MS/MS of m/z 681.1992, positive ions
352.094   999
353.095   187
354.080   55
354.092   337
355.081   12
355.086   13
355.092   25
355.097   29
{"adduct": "[2M+Na]+", "formula": "C16H16ClN5O", "instrument": "Bruker timsTOF Pro 2", "collision_energy": "40 eV", "ccs": "249.5"}
